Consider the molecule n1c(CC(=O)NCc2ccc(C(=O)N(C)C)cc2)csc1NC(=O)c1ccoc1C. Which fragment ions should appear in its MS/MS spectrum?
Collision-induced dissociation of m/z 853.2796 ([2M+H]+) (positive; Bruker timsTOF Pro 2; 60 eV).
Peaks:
109.0288:89[C6H5O2+] 134.0975:6[C9H12N+] 162.0916:100[C10H12NO+] 179.1182:17[C10H15N2O+] 249.0332:23 301.1116:22[C15H17N4OS+] 382.0858:62[C19H16N3O4S+]
